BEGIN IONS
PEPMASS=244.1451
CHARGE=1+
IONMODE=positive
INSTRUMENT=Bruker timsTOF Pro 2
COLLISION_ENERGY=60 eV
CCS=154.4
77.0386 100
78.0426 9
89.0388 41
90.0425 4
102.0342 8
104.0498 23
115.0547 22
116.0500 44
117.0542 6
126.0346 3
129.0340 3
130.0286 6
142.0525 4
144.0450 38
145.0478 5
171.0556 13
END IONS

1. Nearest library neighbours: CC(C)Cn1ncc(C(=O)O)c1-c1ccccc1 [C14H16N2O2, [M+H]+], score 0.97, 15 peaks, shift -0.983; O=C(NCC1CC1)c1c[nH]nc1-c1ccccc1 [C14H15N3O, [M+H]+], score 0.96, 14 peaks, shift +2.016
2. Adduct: [M+H]+
3. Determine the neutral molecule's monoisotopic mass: 243.1372
4. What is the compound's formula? C14H17N3O
5. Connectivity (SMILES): CCN(CC)C(=O)c1c[nH]nc1-c1ccccc1
